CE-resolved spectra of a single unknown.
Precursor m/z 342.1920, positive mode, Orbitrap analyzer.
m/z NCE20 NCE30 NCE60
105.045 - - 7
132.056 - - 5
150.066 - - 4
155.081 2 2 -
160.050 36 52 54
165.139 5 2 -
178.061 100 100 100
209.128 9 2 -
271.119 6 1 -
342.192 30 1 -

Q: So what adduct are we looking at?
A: [M+H]+
Q: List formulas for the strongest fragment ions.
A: 160.050 C8H6N3O+
Q: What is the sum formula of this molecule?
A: C18H23N5O2
Q: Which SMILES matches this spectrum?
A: Cc1ccn2ncc(C(=O)N3CCCC(C(=O)NCC4CC4)C3)c2n1
